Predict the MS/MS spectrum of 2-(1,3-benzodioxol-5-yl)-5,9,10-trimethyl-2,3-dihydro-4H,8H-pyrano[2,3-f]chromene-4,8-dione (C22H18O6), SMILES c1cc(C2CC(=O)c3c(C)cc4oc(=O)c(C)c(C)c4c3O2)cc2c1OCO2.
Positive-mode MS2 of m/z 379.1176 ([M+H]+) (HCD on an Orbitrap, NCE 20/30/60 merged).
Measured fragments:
strong (>30%): 231.0651
medium (5-30%): 147.0800 175.0751 203.0698 379.1184
weak (<5%): 67.0539 91.0538 119.0852
